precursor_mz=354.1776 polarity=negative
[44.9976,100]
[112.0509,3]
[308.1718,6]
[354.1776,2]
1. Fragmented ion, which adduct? [M+HCOO]-
2. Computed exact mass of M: 309.1801
3. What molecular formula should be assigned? C14H23N5O3
4. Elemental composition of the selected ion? C15H24N5O5-
5. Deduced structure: COCc1cn(C2CCN(C(=O)NC3CCOCC3)C2)nn1
6. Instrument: Orbitrap ID-X
7. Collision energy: NCE 15%
